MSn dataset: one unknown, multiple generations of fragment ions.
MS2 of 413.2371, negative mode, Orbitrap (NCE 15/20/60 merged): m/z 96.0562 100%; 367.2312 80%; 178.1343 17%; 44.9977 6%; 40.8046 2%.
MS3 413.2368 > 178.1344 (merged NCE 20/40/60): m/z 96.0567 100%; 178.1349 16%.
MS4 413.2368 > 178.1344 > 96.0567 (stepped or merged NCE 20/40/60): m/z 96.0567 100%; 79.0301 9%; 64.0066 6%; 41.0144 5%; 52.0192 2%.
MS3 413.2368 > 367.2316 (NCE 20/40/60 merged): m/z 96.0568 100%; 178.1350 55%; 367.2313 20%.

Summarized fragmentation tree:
C20H31F2N4O3- -(C10H15F2NO3)-> C10H16N3- -(C6H10)-> C4H6N3-
C20H31F2N4O3- -(CH2O2)-> C19H29F2N4O-
Question: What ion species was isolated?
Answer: [M+HCOO]-
Question: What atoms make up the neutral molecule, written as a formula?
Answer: C19H30F2N4O
Question: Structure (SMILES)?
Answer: Cc1cn(C2CCCCC2)nc1NC(=O)NC(C)C1CCC(F)(F)CC1
